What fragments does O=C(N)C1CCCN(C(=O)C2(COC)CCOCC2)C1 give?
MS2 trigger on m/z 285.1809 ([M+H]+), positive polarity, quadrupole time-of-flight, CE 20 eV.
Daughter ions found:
high (over 30%): [97.066, 285.182, 157.087, 129.093]
mid (5 to 30%): [268.155, 253.155]
low (up to 5%): [111.092, 238.144]
